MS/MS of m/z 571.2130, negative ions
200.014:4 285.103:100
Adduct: [2M-H]-
Formula: C11H18N4O3S
Fragments: 285.103 C11H17N4O3S-; 200.014 C6H6N3O3S-
Groups: amide, sulfone, piperidine
Smiles: CCc1nnc(S(=O)(=O)CC(=O)N2CCCCC2)[nH]1
Instrument: Bruker timsTOF Pro 2
Collision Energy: 20 eV
Ccs: 226.4
